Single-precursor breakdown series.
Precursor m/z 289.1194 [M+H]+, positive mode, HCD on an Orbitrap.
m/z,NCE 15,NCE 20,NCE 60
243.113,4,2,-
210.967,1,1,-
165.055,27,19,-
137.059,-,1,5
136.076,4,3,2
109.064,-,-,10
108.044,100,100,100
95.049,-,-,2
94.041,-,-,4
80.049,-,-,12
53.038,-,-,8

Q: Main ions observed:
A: 165.055 C9H9O3+; 108.044 C6H6NO+; 80.049 C5H6N+
Q: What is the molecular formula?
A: C15H16N2O4
Q: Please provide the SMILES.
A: C(=O)(NC(C(=O)O)c1ccc(OC)cc1)c1c[nH]cc1C
